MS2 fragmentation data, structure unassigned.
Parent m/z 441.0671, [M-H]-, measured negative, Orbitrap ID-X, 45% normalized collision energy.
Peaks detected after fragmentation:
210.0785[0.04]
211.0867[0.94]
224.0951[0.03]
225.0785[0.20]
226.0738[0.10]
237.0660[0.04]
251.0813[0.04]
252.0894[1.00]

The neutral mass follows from [M-H]- as 441.0671 + 1.0073 = 442.0744 Da.
Searched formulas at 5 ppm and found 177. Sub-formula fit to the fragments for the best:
C22H12FN6O2P +0.1 ppm, 100%
C16H14N10O2S2 +0.3 ppm, 100%
C15H14Cl2F2N10 -1.0 ppm, 100%
C22H19ClN2O4S -2.3 ppm, 100%
Although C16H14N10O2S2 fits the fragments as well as C22H19ClN2O4S does, the formula is C22H19ClN2O4S (-2.3 ppm, RDBE 14).
Key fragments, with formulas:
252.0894 C15H12N2O2-, loss of C7H6ClO2S
237.0660 C14H9N2O2-, loss of C8H9ClO2S
211.0867 C13H11N2O-, loss of C9H7ClO3S
Assign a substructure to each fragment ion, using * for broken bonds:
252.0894 *Nc1ccc2c(c1)C(=O)N(C)c1cc(C)ccc1O2
Hence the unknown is c1cc2c(cc1NS(=O)(=O)Cc1ccccc1Cl)C(=O)N(C)c1cc(C)ccc1O2, corresponding to C22H19ClN2O4S.
